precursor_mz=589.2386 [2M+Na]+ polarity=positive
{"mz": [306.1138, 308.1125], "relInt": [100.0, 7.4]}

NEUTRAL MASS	283.1242
FORMULA	C14H21NO3S
RDBE	5
INSTRUMENT	Bruker timsTOF Pro 2
COLLISION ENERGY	stepped 20/40/60 eV
CCS	251.3
